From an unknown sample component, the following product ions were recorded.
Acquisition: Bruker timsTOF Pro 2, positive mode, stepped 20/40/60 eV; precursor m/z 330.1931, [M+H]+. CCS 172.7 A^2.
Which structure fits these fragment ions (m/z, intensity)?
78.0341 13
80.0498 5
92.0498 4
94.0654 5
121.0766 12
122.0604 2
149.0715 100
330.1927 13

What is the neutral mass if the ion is [M+H]+? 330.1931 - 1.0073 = 329.1858 Da.
Candidates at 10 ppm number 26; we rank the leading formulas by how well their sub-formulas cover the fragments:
C14H24FN5O3 -1.5 ppm, 100%
C17H23N5O2 +2.0 ppm, 100%
C12H24ClN9 +4.6 ppm, 100%
C12H21F2N9 -9.0 ppm, 100%
C15H22F3N5 +9.4 ppm, 100%
The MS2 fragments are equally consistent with C17H23N5O2 and with C12H24ClN9; C17H23N5O2 is the formula (+2.0 ppm, RDBE 9).
Consistent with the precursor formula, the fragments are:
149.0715 C8H9N2O+, loss of C9H15N3O
121.0766 C7H9N2+, loss of C10H15N3O2
92.0498 C6H6N+, loss of C11H18N4O2
80.0498 C5H6N+, loss of C12H18N4O2
78.0341 C5H4N+, loss of C12H20N4O2
Substructures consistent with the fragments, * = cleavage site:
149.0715 *C(=O)c1cccnc1N(C)C
121.0766 *c1cccnc1N(C)C
80.0498 *c1cccnc1*
78.0341 *c1cccnc1*
Match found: C17H23N5O2 / Cc1cc(CN2CCN(C(=O)c3cccnc3N(C)C)CC2)on1
